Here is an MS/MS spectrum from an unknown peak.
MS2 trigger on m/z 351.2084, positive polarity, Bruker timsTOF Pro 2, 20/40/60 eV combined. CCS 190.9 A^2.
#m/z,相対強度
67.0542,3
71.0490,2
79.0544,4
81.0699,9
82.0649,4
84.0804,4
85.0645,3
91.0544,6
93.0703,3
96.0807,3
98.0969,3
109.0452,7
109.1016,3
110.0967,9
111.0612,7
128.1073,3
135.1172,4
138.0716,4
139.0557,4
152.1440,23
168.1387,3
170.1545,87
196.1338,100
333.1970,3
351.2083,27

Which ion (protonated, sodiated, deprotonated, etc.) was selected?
[M+H]+
Which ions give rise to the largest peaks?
170.1545 C10H20NO+; 152.1440 C10H18N+; 111.0612 C7H8F+; 110.0967 C7H12N+; 109.0452 C7H6F+; 91.0544 C7H7+; 84.0804 C5H10N+; 81.0699 C6H9+
m/z 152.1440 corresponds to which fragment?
C10H18N+
Which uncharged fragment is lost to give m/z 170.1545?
C9H8FNO2
Can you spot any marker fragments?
109.0452 = fluorobenzyl; 91.0544 = benzyl/tropylium; 84.0804 = tetrahydropyridinium (piperidine type)
Which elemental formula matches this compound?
C19H27FN2O3
Sum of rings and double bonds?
7
Best-matching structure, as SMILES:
O=C(NCc1ccc(CO)c(F)c1)N1CCC(C2CCCCO2)CC1
